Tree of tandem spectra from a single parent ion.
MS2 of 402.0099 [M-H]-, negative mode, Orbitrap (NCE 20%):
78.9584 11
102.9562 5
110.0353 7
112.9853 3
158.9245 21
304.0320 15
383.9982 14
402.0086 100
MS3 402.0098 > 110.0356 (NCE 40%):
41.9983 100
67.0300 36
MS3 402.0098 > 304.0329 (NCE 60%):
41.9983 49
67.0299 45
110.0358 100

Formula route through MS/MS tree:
C9H14N3O11P2- -(C5H10O10P2)-> C4H4N3O-
C9H14N3O11P2- -(H3O4P)-> C9H11N3O7P-
- Which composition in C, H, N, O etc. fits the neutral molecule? C9H15N3O11P2
- Class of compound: Pyrimidine ribonucleotides
- Which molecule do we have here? Cytidine 5'-diphosphate
- Assigned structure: Nc1ccn(C2OC(COP(=O)(O)OP(=O)(O)O)C(O)C2O)c(=O)n1
